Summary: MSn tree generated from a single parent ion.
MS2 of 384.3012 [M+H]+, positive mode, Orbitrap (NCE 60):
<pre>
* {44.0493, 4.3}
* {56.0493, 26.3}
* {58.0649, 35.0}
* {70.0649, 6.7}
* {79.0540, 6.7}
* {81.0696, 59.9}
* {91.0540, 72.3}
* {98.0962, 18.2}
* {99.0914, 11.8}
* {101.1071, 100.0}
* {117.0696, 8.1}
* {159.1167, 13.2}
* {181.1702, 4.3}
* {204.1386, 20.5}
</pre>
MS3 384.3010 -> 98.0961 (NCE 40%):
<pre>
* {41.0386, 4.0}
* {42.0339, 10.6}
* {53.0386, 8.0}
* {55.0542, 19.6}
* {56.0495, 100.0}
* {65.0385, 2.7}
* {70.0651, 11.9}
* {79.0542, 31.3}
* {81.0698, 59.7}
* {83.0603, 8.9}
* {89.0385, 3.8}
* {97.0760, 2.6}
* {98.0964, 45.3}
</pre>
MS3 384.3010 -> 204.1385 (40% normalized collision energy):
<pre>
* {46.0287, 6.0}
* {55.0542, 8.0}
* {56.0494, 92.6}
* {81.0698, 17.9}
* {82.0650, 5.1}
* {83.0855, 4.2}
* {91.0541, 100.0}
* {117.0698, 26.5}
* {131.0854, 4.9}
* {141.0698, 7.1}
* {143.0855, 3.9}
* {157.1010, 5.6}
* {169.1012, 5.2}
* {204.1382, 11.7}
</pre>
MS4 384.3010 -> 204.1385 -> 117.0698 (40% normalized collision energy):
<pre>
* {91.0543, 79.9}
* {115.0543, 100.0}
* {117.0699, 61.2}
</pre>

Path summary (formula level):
C24H38N3O+ -(C18H26N2O)-> C6H12N+
C24H38N3O+ -(C11H20N2)-> C13H18NO+ -(C4H9NO)-> C9H9+
Which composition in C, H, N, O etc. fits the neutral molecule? C24H37N3O. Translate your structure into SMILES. CN1CCN(C2CCC(NC(=O)C3CCC(c4ccccc4)CC3)CC2)CC1.
